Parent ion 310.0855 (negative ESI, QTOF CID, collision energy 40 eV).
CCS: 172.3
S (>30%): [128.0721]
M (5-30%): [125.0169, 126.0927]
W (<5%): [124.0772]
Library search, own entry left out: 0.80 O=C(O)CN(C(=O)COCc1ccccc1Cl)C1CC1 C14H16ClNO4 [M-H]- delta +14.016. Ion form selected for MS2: [M-H]-. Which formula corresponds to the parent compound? C15H18ClNO4. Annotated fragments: 128.0721 C6H10NO2-; 126.0927 C7H12NO-; 125.0169 C7H6Cl-. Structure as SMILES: O=C(O)C1CCCCN1C(=O)COCc1ccccc1Cl.
